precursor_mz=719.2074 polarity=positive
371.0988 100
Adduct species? [2M+Na]+. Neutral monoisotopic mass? 348.1086. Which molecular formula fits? C18H15F3N2O2. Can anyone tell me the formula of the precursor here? C36H30F6N4NaO4+. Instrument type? Bruker timsTOF Pro 2. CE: 20 eV. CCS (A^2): 245.8.
